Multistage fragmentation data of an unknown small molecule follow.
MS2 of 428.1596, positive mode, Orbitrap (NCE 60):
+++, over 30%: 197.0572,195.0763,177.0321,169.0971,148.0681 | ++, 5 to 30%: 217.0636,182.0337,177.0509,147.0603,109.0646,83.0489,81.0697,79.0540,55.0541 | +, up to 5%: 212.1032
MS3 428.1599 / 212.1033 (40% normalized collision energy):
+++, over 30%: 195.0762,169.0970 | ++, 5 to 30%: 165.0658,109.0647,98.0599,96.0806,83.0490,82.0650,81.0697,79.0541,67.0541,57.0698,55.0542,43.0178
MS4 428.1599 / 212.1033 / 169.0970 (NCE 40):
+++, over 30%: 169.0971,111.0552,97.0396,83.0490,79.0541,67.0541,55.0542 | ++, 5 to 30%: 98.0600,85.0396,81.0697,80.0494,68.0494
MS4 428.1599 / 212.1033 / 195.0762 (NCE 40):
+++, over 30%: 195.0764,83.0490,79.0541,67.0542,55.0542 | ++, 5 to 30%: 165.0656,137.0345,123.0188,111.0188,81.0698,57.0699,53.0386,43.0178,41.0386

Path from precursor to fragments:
C20H22F4N3O3+, minus C11H8F4 gives C9H14N3O3+, minus CHNO gives C8H13N2O2+
C20H22F4N3O3+, minus C11H8F4 gives C9H14N3O3+, minus H3N gives C9H11N2O3+
{"adduct": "[M+H]+", "formula": "C20H21F4N3O3", "smiles": "O=C(NCC1(c2cc(F)cc(C(F)(F)F)c2)CC1)Nc1cc(C2CCOCC2)on1"}
